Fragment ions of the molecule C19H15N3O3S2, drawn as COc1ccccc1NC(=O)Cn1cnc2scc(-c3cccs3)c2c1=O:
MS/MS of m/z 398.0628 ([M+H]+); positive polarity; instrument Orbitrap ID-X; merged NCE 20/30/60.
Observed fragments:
398.0631 <11%>  274.9949 <100%>  265.0103 <36%>  246.9997 <50%>
234.9999 <5%>  219.0048 <9%>  216.9891 <67%>  207.9888 <5%>
203.9938 <9%>  191.9937 <14%>  189.9780 <4%>  173.0170 <23%>
